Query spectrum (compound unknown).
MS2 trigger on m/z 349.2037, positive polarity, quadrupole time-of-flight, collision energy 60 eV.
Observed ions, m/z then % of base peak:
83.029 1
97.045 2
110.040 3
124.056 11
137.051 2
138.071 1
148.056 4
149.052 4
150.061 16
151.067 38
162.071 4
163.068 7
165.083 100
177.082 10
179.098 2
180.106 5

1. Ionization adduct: [M+H]+
2. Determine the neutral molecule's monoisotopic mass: 348.1962
3. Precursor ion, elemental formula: C18H26FN4O2+
4. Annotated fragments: 180.106 C10H13FN2+; 177.082 C10H10FN2+; 165.083 C9H10FN2+; 163.068 C9H8FN2+; 162.071 C10H9FN+; 151.067 C8H8FN2+; 148.056 C9H7FN+; 124.056 C7H7FN+
5. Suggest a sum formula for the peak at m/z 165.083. C9H10FN2+
6. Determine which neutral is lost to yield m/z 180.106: C8H13N2O2
7. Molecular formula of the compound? C18H25FN4O2
8. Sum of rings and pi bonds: 8
9. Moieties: amide; aniline nitrogen; benzene ring; piperazine; aryl fluoride
10. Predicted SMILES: CC(=O)N1CCN(C(=O)CN2CCCN(C)c3ccc(F)cc32)CC1
